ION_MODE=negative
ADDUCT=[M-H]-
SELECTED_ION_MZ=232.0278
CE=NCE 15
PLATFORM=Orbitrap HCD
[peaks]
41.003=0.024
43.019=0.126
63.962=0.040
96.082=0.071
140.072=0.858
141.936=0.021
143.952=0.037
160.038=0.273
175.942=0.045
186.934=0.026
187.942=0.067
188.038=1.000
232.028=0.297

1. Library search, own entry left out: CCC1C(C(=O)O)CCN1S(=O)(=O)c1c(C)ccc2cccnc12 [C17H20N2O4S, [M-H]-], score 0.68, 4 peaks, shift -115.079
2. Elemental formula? C8H11NO5S
3. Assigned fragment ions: 188.038 C7H10NO3S-; 143.952 C4O4S-; 140.072 C7H10NO2-; 96.082 C6H10N-; 63.962 O2S-; 43.019 C2H3O-
4. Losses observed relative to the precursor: CO2 (carbon dioxide) to 188.038
5. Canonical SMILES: CC1(C)C(C(=O)O)N2C(=O)CC2S1(=O)=O
6. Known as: Sulbactam
